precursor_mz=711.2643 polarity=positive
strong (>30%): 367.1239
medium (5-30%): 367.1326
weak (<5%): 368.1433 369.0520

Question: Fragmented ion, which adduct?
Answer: [2M+Na]+
Question: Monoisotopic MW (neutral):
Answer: 344.1372
Question: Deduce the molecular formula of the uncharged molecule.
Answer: C18H20N2O5
Question: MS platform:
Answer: Bruker timsTOF Pro 2
Question: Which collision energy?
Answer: 20 eV
Question: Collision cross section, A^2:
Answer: 250.4
